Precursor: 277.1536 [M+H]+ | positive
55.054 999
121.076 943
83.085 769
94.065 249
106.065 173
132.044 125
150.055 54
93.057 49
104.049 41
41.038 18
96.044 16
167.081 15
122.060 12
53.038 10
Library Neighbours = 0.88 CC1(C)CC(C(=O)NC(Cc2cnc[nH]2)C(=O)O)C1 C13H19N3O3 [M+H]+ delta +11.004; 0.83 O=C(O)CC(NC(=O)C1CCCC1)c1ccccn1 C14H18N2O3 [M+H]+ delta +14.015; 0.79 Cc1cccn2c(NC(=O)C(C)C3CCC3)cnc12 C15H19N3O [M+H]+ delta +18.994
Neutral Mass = 276.1474
Formula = C15H20N2O3
Fragments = 121.076 C7H9N2+, 83.085 C6H11+, 55.054 C4H7+
Smiles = c1cccc(CC(NC(=O)C2CCCCC2)C(=O)O)n1
Instrument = Orbitrap ID-X
Collision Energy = NCE 60%
